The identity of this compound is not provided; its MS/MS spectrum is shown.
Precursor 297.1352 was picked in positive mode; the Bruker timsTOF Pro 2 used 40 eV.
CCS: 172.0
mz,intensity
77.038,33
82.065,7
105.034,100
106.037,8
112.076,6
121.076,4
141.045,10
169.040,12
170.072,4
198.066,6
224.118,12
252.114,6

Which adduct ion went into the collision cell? [M+H]+. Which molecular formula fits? C16H16N4O2. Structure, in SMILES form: N#Cc1nc(-c2ccccc2)oc1N1CCC(C(N)=O)CC1. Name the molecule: 1-(4-cyano-2-phenyl-1,3-oxazol-5-yl)piperidine-4-carboxamide.
